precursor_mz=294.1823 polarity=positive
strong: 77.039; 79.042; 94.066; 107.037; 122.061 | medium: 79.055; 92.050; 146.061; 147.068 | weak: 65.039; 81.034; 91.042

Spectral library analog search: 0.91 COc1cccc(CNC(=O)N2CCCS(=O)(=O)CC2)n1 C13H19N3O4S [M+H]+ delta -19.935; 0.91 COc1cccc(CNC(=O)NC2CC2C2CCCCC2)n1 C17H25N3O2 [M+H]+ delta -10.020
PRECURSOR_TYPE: [M+H]+
Which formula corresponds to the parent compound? C15H23N3O3
What's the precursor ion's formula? C15H24N3O3+
Exercise: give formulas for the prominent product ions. 122.061 C7H8NO+, 107.037 C6H5NO+, 77.039 C6H5+
Identify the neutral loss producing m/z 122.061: C8H16N2O2
Canonical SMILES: CCC(NCc1cccc(OC)n1)C(=O)N1CCOCC1
Instrument: Bruker timsTOF Pro 2
CE: 60 eV
